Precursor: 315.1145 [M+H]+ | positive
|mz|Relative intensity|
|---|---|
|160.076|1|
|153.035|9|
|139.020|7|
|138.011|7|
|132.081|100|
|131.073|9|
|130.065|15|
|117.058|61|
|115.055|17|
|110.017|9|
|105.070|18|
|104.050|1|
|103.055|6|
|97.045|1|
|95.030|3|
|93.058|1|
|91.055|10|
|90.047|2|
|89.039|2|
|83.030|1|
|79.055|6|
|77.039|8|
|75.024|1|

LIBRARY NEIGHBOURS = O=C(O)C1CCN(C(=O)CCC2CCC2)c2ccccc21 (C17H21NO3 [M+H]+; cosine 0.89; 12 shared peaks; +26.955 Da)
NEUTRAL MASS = 314.1067
FORMULA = C17H15FN2O3
PRECURSOR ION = C17H16FN2O3+
GROUPS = amide; benzene ring; aryl fluoride
SMILES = NC(=O)c1c(F)cccc1OCC(=O)N1CCc2ccccc21
INSTRUMENT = Bruker timsTOF Pro 2
COLLISION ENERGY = 60 eV
CCS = 170.2
